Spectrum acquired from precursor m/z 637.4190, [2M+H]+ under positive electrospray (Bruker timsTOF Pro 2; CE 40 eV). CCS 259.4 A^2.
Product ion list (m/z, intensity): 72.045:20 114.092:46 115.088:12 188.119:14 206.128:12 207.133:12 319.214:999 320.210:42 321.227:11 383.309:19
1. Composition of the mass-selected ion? C34H53N8O4+
2. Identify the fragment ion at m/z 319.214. C17H27N4O2+
3. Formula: C17H26N4O2
4. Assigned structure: CCN(C(=O)N1CCCN(C(=O)c2ccncc2)CC1)C(C)C
